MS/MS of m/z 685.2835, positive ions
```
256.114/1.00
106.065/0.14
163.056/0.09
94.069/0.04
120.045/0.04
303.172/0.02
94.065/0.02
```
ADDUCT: [2M+H]+
NEUTRAL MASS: 342.1380
FORMULA: C19H19FN2O3
FRAGMENTS: 163.056 C10H8FO+, 120.045 C7H6NO+, 106.065 C7H8N+
GROUPS: amide, methoxy, carbamate, benzene ring, aryl fluoride
SMILES: COC(=O)NCc1ccc(NC(=O)C2CC2c2cccc(F)c2)cc1
INSTRUMENT: Bruker timsTOF Pro 2
COLLISION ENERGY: 60 eV
CCS: 248.5
